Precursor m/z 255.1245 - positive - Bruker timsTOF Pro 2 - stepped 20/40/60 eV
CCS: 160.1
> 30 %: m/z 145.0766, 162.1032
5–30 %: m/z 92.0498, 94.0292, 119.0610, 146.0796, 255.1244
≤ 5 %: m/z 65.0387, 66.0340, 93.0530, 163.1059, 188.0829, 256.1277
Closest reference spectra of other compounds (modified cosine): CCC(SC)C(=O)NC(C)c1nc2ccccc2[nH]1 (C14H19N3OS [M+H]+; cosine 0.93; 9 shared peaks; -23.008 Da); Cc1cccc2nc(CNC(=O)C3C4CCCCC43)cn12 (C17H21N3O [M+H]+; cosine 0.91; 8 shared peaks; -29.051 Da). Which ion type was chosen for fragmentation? [M+H]+. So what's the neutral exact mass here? 254.1168. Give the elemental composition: C14H14N4O. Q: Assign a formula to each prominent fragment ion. 188.0829 C10H10N3O+, 162.1032 C9H12N3+, 145.0766 C9H9N2+, 119.0610 C7H7N2+, 94.0292 C5H4NO+. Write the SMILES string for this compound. CC(NC(=O)c1ccc[nH]1)c1nc2ccccc2[nH]1.
